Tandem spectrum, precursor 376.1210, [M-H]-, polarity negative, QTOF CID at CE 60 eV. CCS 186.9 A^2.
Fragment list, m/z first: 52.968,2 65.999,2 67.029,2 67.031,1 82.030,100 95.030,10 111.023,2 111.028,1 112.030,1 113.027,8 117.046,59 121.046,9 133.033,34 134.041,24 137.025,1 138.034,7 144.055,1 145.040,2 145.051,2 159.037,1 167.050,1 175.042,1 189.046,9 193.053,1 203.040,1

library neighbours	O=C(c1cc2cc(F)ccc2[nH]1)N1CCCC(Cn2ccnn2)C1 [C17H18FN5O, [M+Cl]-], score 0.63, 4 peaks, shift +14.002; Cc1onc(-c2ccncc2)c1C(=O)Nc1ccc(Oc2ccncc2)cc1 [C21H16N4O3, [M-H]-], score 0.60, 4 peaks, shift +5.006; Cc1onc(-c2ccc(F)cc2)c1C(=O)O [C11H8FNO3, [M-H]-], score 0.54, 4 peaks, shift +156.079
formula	C20H16FN5O2
name	3-(4-fluorophenyl)-5-methyl-N-{[2-(1H-pyrazol-1-yl)pyridin-3-yl]methyl}-1,2-oxazole-4-carboxamide
smiles	c1(C)onc(-c2ccc(F)cc2)c1C(=O)NCc1cccnc1-n1cccn1
